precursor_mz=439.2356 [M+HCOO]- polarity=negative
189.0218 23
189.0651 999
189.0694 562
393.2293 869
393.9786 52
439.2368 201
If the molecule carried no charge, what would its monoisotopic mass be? 394.2369
Possible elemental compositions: C18H33F3N4S (-1.0 ppm), C23H30N4O2 (+1.3 ppm), C20H40ClO3P (-7.5 ppm), C23H35FO2S (+8.2 ppm); 44 CHNOPSFCl formulas within 10 ppm
Predicted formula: C23H30N4O2
Major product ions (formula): 393.2293 C23H29N4O2-; 189.0651 C10H9N2O2-
Which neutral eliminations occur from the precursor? CH2O2 (formic acid from the adduct) to 393.2293
Proposed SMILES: O=C(NCCc1cccc(C(N)=O)c1)N(CC)C1CCN(Cc2ccccc2)C1
Which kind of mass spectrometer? Bruker timsTOF Pro 2
Which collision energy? 20/40/60 eV combined
CCS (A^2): 206.3
